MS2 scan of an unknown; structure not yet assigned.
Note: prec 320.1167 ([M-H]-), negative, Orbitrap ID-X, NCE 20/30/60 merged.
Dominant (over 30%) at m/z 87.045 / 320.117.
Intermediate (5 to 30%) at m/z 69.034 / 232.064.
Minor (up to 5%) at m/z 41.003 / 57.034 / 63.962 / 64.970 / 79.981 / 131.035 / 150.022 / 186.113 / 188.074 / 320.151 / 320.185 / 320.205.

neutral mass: 321.1246
fragments: 232.064 C9H14NO4S-; 150.022 C4H8NO3S-; 87.045 C4H7O2-; 69.034 C4H5O-; 63.962 O2S-
neutral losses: C4H8O2 (C4H8O2) to 232.064
formula: C13H23NO6S
rdbe: 3
smiles: CC(C)(C(=O)O)C1(O)CCN(S(=O)(=O)C2CCOC2)CC1
